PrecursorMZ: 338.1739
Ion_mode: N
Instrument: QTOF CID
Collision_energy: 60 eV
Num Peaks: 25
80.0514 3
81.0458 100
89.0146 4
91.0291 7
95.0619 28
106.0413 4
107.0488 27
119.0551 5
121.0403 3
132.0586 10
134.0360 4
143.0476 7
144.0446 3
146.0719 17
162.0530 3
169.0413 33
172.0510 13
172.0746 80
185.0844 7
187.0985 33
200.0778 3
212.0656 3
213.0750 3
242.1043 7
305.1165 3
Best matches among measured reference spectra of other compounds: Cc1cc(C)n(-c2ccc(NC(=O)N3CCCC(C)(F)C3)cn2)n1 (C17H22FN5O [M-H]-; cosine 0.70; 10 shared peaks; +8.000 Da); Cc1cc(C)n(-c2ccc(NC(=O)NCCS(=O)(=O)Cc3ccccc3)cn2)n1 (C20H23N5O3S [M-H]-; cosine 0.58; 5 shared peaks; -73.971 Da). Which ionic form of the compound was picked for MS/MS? [M-H]-. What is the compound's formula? C17H21N7O. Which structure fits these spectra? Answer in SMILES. Cc1cc(C)n(-c2ccc(NC(=O)N(C)Cc3cnn(C)c3)cn2)n1.
